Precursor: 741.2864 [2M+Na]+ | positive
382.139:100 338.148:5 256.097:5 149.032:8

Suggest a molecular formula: C18H21N3O5
Precursor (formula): C36H42N6NaO10+
Major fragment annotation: 338.148 C17H21N3NaO3+, 256.097 C15H14NO3+
Structure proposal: COc1cc2c(cc1OC)C(CC(=O)O)N(C(=O)Cn1cccn1)CC2
Instrument: Bruker timsTOF Pro 2
Energy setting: 40 eV
CCS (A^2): 273.3
